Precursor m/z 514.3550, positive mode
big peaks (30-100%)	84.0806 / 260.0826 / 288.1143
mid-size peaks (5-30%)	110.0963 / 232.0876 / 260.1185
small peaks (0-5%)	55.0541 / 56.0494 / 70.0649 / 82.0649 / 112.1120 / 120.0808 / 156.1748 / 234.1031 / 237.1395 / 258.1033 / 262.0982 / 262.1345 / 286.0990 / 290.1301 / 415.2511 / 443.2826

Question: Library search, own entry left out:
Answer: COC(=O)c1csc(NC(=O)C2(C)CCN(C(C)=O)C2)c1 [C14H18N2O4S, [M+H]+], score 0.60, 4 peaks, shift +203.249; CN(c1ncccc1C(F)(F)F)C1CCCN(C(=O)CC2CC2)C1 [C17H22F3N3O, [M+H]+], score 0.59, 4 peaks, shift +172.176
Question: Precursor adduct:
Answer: [M+H]+
Question: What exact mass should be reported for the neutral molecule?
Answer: 513.3468
Question: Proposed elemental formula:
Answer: C32H43N5O
Question: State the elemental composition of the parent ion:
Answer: C32H44N5O+
Question: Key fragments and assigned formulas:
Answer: 288.1143 C18H14N3O+; 262.1345 C17H16N3+; 262.0982 C16H12N3O+; 260.1185 C17H14N3+; 260.0826 C16H10N3O+; 232.0876 C15H10N3+; 110.0963 C7H12N+; 84.0806 C5H10N+
Question: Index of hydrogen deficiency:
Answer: 14
Question: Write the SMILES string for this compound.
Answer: CC(C)CCN(CCC(C)C)C(=O)c1ccc2nc(-c3ccc(C#N)cc3)c(CCCN3CCCC3)n2c1
Question: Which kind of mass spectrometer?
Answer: Orbitrap ID-X
Question: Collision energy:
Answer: NCE 60%
